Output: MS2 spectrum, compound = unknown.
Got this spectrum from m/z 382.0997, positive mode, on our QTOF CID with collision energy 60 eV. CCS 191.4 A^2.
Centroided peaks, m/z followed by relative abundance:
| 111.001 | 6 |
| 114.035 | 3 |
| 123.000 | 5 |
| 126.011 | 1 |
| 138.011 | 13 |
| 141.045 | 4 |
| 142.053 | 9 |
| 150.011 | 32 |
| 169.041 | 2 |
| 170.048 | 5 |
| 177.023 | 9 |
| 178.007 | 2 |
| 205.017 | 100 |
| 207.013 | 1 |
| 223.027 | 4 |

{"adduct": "[M+H]+", "neutral_mass": "381.0914", "precursor_ion": "C17H21ClN3O3S+", "fragments": "205.017 C10H6ClN2O+, 177.023 C9H6ClN2+, 141.045 C9H5N2+", "formula": "C17H20ClN3O3S", "rdbe": "9", "groups": "amide, benzene ring, piperidine, imidazole, aryl chloride", "smiles": "CS(=O)(=O)CC1CCN(C(=O)c2cn(-c3cccc(Cl)c3)cn2)CC1"}
